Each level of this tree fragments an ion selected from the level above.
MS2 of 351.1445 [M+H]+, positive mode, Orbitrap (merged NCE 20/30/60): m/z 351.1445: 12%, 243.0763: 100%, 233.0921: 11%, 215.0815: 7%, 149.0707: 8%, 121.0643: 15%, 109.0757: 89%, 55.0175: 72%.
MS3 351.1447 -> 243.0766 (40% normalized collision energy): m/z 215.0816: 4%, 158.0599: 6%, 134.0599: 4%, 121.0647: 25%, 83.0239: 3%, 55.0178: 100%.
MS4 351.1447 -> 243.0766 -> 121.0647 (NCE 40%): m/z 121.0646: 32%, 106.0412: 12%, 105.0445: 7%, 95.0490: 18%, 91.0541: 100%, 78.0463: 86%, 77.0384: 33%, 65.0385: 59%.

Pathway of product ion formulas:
C19H19N4O3+ -(C6H8N2)-> C13H11N2O3+
FORMULA: C19H18N4O3
SMILES: COc1ccc(-c2cc(=O)n(CC(=O)Nc3cccc(C)n3)cn2)cc1
